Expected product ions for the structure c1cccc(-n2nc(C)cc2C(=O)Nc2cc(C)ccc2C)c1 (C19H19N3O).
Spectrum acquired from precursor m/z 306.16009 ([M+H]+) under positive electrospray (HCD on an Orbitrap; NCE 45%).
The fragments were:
m/z | intensidade [%] | atribuição
:--- | :--- | :---
91.05412 | 6 | C7H7+
105.06969 | 14 | C8H9+
118.06505 | 14 | C8H8N+
120.08070 | 9 | C8H10N+
132.08060 | 5 | C9H10N+
143.06000 | 6 | C9H7N2+
148.07560 | 8 | C9H10NO+
159.09165 | 98 | C10H11N2+
171.05523 | 33 | C10H7N2O+
185.07106 | 100 | C11H9N2O+
288.14982 | 8 | C19H18N3+
306.16069 | 8 | C19H20N3O+
